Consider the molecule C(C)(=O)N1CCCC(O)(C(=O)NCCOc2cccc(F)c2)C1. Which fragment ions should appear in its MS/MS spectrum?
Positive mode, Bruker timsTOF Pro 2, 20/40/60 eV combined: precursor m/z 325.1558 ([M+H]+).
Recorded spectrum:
tall [30-100%]: 283.1455	325.1561 | medium [5-30%]: 84.0812	100.0763	110.0608	142.0872	156.0828	265.1352 | short [0-5%]: 82.0659	152.0712	153.1032	213.1241
Ion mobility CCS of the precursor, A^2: 170.8
